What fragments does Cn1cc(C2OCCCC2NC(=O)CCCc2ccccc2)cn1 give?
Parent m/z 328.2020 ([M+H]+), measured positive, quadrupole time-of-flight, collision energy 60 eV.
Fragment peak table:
strong (>30%): 91.0550 [C7H7+] 95.0612 [C5H7N2+]
medium (5-30%): 82.0655 [C5H8N+] 109.0768 [C6H9N2+] 128.0627 [C10H8+] 129.0706 [C10H9+] 137.0719 [C7H9N2O+] 165.1029 [C9H13N2O+]
Ion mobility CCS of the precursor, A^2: 173.1
